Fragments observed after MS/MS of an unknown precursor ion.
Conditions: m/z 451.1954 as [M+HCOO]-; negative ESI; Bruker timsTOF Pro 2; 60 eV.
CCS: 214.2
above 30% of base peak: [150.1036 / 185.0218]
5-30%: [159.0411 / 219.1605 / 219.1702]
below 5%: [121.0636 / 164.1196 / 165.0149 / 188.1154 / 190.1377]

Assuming [M+HCOO]-, what neutral mass results? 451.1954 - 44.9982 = 406.1972 Da.
Accurate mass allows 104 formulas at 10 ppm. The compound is C21H25F3N4O (-2.1 ppm, 10 rings plus double bonds).
Fragment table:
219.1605 C12H19N4-, loss of C10H7F3O3
185.0218 C9H4F3O-, loss of C13H22N4O2
159.0411 C8H6F3-, loss of C14H20N4O3
150.1036 C8H12N3-, loss of C14H14F3NO3
Substructure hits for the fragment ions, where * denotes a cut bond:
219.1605 *N1CCN(c2cc(C)nc(C(C)C)n2)CC1
185.0218 *C(=O)Cc1cccc(C(F)(F)F)c1
159.0411 *Cc1cccc(C(F)(F)F)c1
150.1036 *N(*)c1cc(C)nc(C(C)C)n1
Compound: 1-{4-[6-methyl-2-(propan-2-yl)pyrimidin-4-yl]piperazin-1-yl}-2-[3-(trifluoromethyl)phenyl]ethan-1-one. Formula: C21H25F3N4O. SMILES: Cc1cc(N2CCN(C(=O)Cc3cccc(C(F)(F)F)c3)CC2)nc(C(C)C)n1.
